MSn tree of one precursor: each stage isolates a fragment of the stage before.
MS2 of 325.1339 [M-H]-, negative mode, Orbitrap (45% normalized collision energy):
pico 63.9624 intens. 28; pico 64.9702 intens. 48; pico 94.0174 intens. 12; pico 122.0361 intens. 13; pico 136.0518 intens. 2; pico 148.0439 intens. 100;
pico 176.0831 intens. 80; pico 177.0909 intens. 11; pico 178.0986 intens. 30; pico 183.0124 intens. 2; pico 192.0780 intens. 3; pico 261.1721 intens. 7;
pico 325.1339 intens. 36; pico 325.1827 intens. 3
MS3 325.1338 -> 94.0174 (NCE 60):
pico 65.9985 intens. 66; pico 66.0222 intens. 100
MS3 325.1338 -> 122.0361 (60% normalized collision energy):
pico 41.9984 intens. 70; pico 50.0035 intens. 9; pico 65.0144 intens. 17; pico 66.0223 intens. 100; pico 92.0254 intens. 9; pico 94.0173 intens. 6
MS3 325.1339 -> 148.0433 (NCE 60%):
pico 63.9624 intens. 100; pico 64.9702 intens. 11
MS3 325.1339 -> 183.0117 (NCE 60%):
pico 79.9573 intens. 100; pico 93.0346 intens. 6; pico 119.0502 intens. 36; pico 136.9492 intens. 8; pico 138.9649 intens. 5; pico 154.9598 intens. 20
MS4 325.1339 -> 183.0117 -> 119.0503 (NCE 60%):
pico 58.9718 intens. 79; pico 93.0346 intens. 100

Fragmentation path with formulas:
C14H21N4O3S- -(C10H19N2O2S)-> C4H2N2O-
C14H21N4O3S- -(C9H17NO2S)-> C5H4N3O-
C14H21N4O3S- -(C9H11N3O)-> C5H10NO2S-
{"formula": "C14H22N4O3S", "smiles": "O=C(c1cn[nH]c1)N1CCC(S(=O)(=O)N2CCCCC2)CC1"}
